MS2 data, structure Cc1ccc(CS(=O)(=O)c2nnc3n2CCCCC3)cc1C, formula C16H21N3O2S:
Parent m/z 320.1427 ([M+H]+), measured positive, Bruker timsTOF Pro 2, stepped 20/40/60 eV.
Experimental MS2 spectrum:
| m/z | rel. int. | ion |
|---|---|---|
| 91.0550 | 11 | C7H7+ |
| 117.0709 | 4 | C9H9+ |
| 119.0866 | 75 | C9H11+ |
| 138.1036 | 9 | C7H12N3+ |
| 150.1036 | 13 |  |
| 201.1272 | 5 |  |
| 256.1822 | 100 |  |
| 320.1436 | 8 | C16H22N3O2S+ |
Collision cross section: 170.2
